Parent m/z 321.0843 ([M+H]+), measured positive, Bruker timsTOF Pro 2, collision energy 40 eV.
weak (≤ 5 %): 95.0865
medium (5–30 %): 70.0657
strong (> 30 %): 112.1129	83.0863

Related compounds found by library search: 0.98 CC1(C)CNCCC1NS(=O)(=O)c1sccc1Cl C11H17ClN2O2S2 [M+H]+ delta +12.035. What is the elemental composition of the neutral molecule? C13H18ClFN2O2S. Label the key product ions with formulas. 112.1129 C7H14N+, 83.0863 C6H11+, 70.0657 C4H8N+. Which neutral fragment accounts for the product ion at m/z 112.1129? C6H5ClFNO2S. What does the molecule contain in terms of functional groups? secondary amine; sulfonamide; benzene ring; piperidine; aryl fluoride; aryl chloride. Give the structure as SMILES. N1CCC(NS(=O)(=O)c2cc(F)cc(Cl)c2)C(C)(C)C1.
